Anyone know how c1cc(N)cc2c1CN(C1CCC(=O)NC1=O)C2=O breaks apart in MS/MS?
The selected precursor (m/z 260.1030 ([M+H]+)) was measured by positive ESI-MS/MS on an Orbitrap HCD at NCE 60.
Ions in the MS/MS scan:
84.0440 19
106.0648 74
120.0440 16
131.0600 15
132.0441 12
149.0706 100
159.0914 14
187.0864 52
